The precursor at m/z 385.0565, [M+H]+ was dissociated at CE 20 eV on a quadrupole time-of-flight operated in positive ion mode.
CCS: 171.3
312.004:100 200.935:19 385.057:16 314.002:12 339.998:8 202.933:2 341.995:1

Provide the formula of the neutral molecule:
C16H18BrFN2O3
Calculated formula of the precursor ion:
C16H19BrFN2O3+
Identity:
(3aS,6aS)-4-(2-bromo-5-fluorobenzoyl)-N,N-dimethyl-hexahydro-2H-furo[3,2-b]pyrrole-5-carboxamide
What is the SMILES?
CN(C)C(=O)C1CC2OCCC2N1C(=O)c1cc(F)ccc1Br
